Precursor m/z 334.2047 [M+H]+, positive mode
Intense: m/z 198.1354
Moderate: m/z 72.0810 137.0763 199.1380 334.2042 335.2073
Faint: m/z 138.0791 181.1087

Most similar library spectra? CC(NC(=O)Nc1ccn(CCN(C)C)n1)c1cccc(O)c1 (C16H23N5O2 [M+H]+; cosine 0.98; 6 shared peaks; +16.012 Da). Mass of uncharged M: 333.1965. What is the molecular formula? C17H24FN5O. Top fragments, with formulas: 198.1354 C8H16N5O+, 137.0763 C9H10F+, 72.0810 C4H10N+. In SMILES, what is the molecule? CN(C)CCn1ccc(NC(=O)NC(C)(C)c2cccc(F)c2)n1. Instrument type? Bruker timsTOF Pro 2. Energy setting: 20 eV. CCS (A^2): 177.3.
